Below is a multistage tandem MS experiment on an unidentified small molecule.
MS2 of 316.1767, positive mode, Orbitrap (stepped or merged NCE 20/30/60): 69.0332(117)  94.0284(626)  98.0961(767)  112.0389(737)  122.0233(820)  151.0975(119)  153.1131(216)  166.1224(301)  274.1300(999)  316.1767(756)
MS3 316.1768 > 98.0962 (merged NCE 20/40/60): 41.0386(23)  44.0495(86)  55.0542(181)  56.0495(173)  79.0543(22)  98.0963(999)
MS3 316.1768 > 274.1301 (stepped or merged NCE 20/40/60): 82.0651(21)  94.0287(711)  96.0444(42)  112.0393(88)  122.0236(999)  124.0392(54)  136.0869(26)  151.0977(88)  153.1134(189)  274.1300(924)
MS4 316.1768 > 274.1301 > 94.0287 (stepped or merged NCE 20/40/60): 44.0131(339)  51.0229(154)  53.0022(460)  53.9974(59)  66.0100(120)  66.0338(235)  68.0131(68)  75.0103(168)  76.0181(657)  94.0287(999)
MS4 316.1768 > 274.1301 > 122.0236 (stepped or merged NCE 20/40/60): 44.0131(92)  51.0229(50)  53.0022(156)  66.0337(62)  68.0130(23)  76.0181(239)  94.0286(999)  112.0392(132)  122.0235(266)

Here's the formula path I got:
C16H22N5O2+ -(C3H6)-> C13H16N5O2+ -(C8H12N4O)-> C5H4NO+
C16H22N5O2+ -(C3H6)-> C13H16N5O2+ -(C7H12N4)-> C6H4NO2+
adduct: [M+H]+
formula: C16H21N5O2
smiles: CC(C)n1cnnc1C1CCN(C(=O)c2cncc(O)c2)CC1
name: 5-{4-[4-(propan-2-yl)-4H-1,2,4-triazol-3-yl]piperidine-1-carbonyl}pyridin-3-ol
